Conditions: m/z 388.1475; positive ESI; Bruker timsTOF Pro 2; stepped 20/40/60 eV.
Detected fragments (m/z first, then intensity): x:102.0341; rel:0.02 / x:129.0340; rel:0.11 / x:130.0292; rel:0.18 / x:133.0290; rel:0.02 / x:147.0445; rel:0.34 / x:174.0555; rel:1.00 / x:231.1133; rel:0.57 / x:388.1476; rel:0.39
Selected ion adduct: [M+H]+. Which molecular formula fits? C20H19F2N3O3. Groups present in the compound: amide; imide; tertiary amine; benzene ring; aryl fluoride. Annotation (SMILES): CCN(CCN1C(=O)c2ccccc2C1=O)CC(=O)Nc1c(F)cccc1F. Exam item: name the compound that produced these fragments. N-(2,6-difluorophenyl)-2-{[2-(1,3-dioxo-2,3-dihydro-1H-isoindol-2-yl)ethyl](ethyl)amino}acetamide.
